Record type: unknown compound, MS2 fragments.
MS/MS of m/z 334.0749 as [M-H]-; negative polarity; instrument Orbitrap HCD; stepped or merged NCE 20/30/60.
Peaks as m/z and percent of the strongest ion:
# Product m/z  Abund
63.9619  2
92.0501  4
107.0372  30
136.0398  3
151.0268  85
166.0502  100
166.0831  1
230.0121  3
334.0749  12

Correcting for [M-H]-, the parent compound comes out at 334.0749 + 1.0073 = 335.0822 Da.
Accurate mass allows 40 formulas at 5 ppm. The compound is C16H17NO5S (-1.7 ppm, 9 rings plus double bonds).
Fragment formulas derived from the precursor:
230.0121 C8H8NO5S-, loss of C8H8
166.0502 C8H8NO3-, loss of C8H8O2S
151.0268 C7H5NO3-, loss of C9H11O2S
107.0372 C6H5NO-, loss of C10H11O4S
92.0501 C6H6N-, loss of C10H10O5S
For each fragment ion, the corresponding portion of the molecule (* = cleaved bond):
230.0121 *S(=O)(=O)Nc1cc(C(=O)O)ccc1OC
166.0502 *Nc1cc(C(=O)O)ccc1OC
151.0268 *Nc1cc(C(=O)O)ccc1O*
The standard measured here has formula C16H17NO5S and structure COc1ccc(C(=O)O)cc1NS(=O)(=O)CCc1ccccc1.
